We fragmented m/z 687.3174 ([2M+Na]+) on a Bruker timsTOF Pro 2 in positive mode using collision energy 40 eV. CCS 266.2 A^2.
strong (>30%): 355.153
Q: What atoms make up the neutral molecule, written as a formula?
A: C20H20N4O
